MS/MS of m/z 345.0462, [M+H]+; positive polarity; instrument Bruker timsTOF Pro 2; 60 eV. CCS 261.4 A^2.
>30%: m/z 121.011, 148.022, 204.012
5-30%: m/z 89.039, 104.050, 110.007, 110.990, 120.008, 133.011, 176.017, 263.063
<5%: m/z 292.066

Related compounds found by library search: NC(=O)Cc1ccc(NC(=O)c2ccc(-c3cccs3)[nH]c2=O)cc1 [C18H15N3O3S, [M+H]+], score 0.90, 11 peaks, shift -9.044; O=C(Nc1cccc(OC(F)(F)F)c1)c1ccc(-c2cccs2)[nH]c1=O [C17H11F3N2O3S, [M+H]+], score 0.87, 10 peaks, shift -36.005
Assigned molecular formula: C17H13ClN2O2S
Product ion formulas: 204.012 C10H6NO2S+, 148.022 C8H6NS+, 104.050 C7H6N+
Structure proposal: Cc1cc(Cl)ccc1NC(=O)c1ccc(-c2cccs2)[nH]c1=O
